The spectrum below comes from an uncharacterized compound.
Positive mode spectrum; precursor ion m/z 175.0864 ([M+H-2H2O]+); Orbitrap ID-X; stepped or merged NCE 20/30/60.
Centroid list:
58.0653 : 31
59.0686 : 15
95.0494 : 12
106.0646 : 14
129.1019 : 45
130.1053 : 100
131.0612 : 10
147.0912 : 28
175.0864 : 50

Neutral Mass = 210.1004
Precursor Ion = C10H11N2O+
Fragments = 147.0912 C9H11N2+, 106.0646 C7H8N+
Formula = C10H14N2O3
Groups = carboxylic acid, pyrazole
Smiles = Cn1cc(C(=O)O)c(C2CCOCC2)n1
